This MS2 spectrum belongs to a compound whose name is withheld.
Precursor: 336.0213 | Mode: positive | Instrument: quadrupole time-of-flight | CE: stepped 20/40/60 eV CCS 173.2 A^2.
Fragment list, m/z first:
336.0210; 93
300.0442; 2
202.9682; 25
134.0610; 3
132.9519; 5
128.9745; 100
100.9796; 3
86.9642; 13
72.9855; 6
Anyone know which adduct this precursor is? [M+H]+. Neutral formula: C14H10ClN3O3S. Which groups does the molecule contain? amide, methoxy, benzene ring, furan, aryl chloride. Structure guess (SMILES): COc1cccc(-c2nsc(NC(=O)c3ccoc3Cl)n2)c1.
